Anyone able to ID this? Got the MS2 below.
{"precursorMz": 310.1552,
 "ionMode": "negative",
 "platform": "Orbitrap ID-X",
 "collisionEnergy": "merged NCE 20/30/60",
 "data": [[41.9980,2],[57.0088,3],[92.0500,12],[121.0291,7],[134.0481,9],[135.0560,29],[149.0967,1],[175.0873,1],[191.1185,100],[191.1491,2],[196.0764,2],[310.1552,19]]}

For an [M-H]- ion, the uncharged species has mass 310.1552 + 1.0073 = 311.1625 Da.
Accurate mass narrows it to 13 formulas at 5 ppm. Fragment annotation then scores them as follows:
C13H22ClN7 -0.1 ppm, 69%
C8H19F2N9O2 -1.6 ppm, 76%
C11H18FN9O +2.1 ppm, 94%
C18H21N3O2 -2.9 ppm, 97%
C9H23FN7O2P -3.3 ppm, 77%
Most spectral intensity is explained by C18H21N3O2; it sits at -2.9 ppm with RDBE 10.
How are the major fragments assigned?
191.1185 C11H15N2O-, loss of C7H5NO
135.0560 C7H7N2O-, loss of C11H13NO
134.0481 C7H6N2O-, loss of C11H14NO
92.0500 C6H6N-, loss of C12H14N2O2
Assign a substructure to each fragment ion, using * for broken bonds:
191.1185 *NN(C(=O)c1ccccc1)C(C)(C)C
135.0560 *NC(=O)Nc1ccccc1
134.0481 *NC(=O)Nc1ccccc1
92.0500 *Nc1ccccc1
Structure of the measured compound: 2-benzoyl-2-tert-butyl-N-phenylhydrazinecarboxamide, C18H21N3O2, CC(C)(C)N(NC(=O)Nc1ccccc1)C(=O)c1ccccc1.
